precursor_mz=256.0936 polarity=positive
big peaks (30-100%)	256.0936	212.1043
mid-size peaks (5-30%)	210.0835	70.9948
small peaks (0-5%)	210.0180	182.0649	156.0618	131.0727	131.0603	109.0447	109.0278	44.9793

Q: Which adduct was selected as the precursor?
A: [M+Na]+
Q: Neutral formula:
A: C13H15NO3
Q: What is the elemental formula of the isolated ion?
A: C13H15NNaO3+
Q: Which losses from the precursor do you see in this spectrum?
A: CO2 (carbon dioxide) to 212.1043
Q: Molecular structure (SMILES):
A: C(c1ccccc1)C1(C(=O)O)CCN(C)C1=O
Q: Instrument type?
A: Orbitrap ID-X, MSn scans merged into one pseudo-MS2
Q: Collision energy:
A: merged NCE 20/30/40/60
